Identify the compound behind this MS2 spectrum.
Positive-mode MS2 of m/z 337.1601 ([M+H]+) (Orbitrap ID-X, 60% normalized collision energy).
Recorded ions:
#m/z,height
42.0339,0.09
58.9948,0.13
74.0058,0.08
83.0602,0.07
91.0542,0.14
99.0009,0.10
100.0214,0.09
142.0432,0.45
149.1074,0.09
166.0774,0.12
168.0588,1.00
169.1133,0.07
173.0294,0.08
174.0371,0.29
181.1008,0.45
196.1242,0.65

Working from [M+H]+: M = 337.1601 - 1.0073 = 336.1528 Da.
At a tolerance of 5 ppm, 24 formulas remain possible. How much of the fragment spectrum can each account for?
C15H21FN6S -1.3 ppm, 100%
C9H20F4N6O3 -1.4 ppm, 77%
C19H22F2O3 -2.6 ppm, 72%
C12H22F2N6OS -4.7 ppm, 92%
C15H21FN6S explains the most fragment signal, so it is taken as the formula (-1.3 ppm, 8 rings plus double bonds).
Fragments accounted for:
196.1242 C10H15FN3+, loss of C5H7N3S
168.0588 C7H10N3S+, loss of C8H12FN3
166.0774 C8H9FN3+, loss of C7H13N3S
142.0432 C5H8N3S+, loss of C10H14FN3
99.0009 C3H3N2S+, loss of C12H19FN4
83.0602 C4H7N2+, loss of C11H15FN4S
42.0339 C2H4N+, loss of C13H18FN5S
Bond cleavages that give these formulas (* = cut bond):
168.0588 *CCN(CC*)c1nnc(C)s1
166.0774 *N(*)c1ncnc(C(C)(C)C)c1F
99.0009 *c1nnc(C)s1
83.0602 *N1CCN(*)CC1
Formula C15H21FN6S - structure Cc1nnc(N2CCN(c3ncnc(C(C)(C)C)c3F)CC2)s1.
